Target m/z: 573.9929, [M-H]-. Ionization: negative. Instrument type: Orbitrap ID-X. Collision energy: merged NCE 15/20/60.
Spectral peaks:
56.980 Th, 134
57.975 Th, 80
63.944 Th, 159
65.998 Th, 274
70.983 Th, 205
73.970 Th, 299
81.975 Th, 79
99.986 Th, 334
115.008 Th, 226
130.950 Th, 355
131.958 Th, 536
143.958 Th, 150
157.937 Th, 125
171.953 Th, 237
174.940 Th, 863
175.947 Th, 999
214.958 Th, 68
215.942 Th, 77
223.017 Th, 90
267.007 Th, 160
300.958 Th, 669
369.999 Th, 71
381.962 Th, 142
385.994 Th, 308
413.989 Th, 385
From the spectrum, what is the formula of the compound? C17H17N7O8S4. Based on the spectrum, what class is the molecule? Organoheterocyclic compounds > Lactams > Beta lactams. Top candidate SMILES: C1(CSc2nnnn2C)=C(C(=O)O)N2C(=O)C(NC(=O)C3SC(=C(C(N)=O)C(=O)O)S3)(OC)C2SC1. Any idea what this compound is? cefotetan.
